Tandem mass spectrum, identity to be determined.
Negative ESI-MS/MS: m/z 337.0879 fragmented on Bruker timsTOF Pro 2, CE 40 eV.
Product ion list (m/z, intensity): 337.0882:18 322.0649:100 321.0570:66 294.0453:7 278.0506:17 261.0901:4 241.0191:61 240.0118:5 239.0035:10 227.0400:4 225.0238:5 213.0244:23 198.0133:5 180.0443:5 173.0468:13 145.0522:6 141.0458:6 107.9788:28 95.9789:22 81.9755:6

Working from [M-H]-: M = 337.0879 + 1.0073 = 338.0952 Da.
Got 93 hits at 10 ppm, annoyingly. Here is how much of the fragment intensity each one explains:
C8H16ClFN10S -0.3 ppm, 95%
C16H14N6OS +0.6 ppm, 100%
C12H19FN2O6S +1.2 ppm, 96%
C15H16ClFN4O2 +1.8 ppm, 91%
C13H15FN6O2S -2.8 ppm, 91%
Top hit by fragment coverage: C16H14N6OS [+0.6 ppm, RDBE 13]
Assign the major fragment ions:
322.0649 C15H10N6OS-, loss of a methyl radical (CH3)
321.0570 C15H9N6OS-, loss of CH4
294.0453 C14H8N5OS-, loss of C2H5N
278.0506 C14H8N5S-, loss of C2H5NO
241.0191 C11H5N4OS-, loss of C5H8N2
239.0035 C11H3N4OS-, loss of C5H10N2
213.0244 C10H5N4S-, loss of C6H8N2O
Portions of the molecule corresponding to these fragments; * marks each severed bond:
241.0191 *Sc1nn(-c2ccccc2)c(NC(*)=O)c1C#N
239.0035 *Sc1nn(-c2ccccc2)c(NC(*)=O)c1C#N
213.0244 *Nc1c(C#N)c(S*)nn1-c1ccccc1
Conclusion: N-[4-cyano-3-(methylsulfanyl)-1-phenyl-1H-pyrazol-5-yl]-1-methyl-1H-pyrazole-5-carboxamide, C16H14N6OS, CSc1nn(-c2ccccc2)c(NC(=O)c2ccnn2C)c1C#N.
